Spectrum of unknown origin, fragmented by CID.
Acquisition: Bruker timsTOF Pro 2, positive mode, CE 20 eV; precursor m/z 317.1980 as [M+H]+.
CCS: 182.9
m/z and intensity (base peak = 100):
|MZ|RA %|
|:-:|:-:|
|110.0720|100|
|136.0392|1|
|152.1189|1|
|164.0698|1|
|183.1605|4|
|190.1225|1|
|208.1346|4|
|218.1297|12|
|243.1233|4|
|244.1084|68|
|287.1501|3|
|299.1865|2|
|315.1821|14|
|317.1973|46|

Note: [M+H]+ assumed; M = 317.1980 - 1.0073 = 316.1907 Da.
Formula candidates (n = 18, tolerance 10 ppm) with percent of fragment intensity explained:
C10H24N10S +0.4 ppm, 91%
C8H26FN8O2P +2.2 ppm, 96%
C17H24N4O2 +2.5 ppm, 100%
C12H25ClN8 +5.2 ppm, 95%
Going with C17H24N4O2 here - most fragments fit it, +2.5 ppm off, RDBE 8.
Taking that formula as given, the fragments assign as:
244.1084 C13H14N3O2+, loss of C4H11N
243.1233 C13H15N4O+, loss of C4H10O
218.1297 C12H16N3O+, loss of C5H9NO
208.1346 C12H18NO2+, loss of C5H7N3
110.0720 C5H8N3+, loss of C12H17NO2
Fragment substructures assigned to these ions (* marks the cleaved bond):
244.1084 *C(=O)c1cc(C)ccc1OCc1nnc(C)n1C
218.1297 *c1cc(C)ccc1OCc1nnc(C)n1C
208.1346 *Oc1ccc(C)cc1C(=O)NCC(C)C
110.0720 *Cc1nnc(C)n1C
All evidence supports C17H24N4O2 with the connectivity Cc1ccc(OCc2nnc(C)n2C)c(C(=O)NCC(C)C)c1.
